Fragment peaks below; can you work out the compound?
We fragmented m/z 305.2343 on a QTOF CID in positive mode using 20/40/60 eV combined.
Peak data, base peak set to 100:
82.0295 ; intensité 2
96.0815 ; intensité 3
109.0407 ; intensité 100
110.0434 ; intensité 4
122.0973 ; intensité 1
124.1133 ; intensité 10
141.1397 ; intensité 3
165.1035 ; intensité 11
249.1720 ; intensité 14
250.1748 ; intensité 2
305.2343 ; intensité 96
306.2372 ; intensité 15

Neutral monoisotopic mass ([M+H]+): 305.2343 - 1.0073 = 304.2270 Da
Candidates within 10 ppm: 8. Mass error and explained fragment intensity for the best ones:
C14H29FN4O2 -1.4 ppm, 10%
C17H28N4O +2.3 ppm, 87%
C15H33N2O2P -3.1 ppm, 10%
C10H25FN10 +7.4 ppm, 25%
Annotation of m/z 109.0407 as C5H5N2O+ requires C17H28N4O; C10H25FN10 cannot supply it.
Fragments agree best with C17H28N4O, which has 6 rings plus double bonds and a +2.3 ppm error.
Observed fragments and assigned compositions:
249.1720 C13H21N4O+, loss of butene (C4H8)
165.1035 C9H13N2O+, loss of C8H16N2
141.1397 C8H17N2+, loss of C9H12N2O
124.1133 C8H14N+, loss of C9H15N3O
109.0407 C5H5N2O+, loss of C12H24N2
96.0815 C6H10N+, loss of C11H19N3O
Fragment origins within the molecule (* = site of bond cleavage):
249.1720 *n1ncc(C(=O)NC2CCN3CCCCC23)c1C
165.1035 *C(=O)c1cnn(C(C)(C)C)c1C
141.1397 *NC1CCN2CCCCC12
124.1133 *C1CCN2CCCCC12
Conclusion: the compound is Cc1c(C(=O)NC2CCN3CCCCC23)cnn1C(C)(C)C, formula C17H28N4O.
